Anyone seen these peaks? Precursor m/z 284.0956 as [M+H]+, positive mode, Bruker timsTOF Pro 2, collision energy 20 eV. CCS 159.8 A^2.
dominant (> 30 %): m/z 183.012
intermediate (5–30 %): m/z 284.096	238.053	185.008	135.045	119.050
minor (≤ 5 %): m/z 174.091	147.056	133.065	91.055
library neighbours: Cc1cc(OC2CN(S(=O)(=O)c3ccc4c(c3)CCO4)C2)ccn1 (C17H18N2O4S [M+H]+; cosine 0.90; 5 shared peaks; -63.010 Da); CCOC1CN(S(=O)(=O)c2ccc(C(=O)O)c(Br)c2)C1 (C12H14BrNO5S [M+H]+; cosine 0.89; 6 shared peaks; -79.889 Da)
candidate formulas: C13H17NO4S (+1.7 ppm), C8H12F3N5O3 (-3.2 ppm), C15H19Cl2N (-4.0 ppm), C17H9N5 (+8.9 ppm), C13H14FNO5 (+9.6 ppm); 26 CHNOPSFCl formulas within 10 ppm
formula: C13H17NO4S
precursor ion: C13H18NO4S+
neutral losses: C2H6O (ethanol) to 238.053
smiles: C1COc2c1cccc2S(=O)(=O)N1CC(OCC)C1
name: 1-(2,3-dihydro-1-benzofuran-7-sulfonyl)-3-ethoxyazetidine
